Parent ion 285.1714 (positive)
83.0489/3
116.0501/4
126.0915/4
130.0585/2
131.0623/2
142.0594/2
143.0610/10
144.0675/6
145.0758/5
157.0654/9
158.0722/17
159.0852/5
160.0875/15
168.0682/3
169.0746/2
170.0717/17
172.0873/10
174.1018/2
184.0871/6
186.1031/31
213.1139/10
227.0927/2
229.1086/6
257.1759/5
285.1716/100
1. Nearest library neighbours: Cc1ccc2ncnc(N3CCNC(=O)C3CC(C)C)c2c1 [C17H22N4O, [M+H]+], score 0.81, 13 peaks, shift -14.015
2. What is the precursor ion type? [M+H]+
3. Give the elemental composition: C16H20N4O
4. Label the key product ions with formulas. 186.1031 C11H12N3+, 170.0717 C10H8N3+, 158.0722 C9H8N3+
5. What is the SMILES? CCCC1C(=O)NCCN1c1ncnc2cccc(C)c12
6. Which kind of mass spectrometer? Bruker timsTOF Pro 2
7. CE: 20/40/60 eV combined
8. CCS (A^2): 163.8
